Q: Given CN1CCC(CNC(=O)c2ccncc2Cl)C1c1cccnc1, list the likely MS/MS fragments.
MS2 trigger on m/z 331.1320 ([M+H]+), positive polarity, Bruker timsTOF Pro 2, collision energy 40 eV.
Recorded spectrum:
80.0494(33) C5H6N+
96.0810(100) C6H10N+
111.9951(13) C5H3ClN+
120.0810(44) C8H10N+
132.0815(24) C9H10N+
139.9904(89) C6H3ClNO+
144.0815(18) C10H10N+
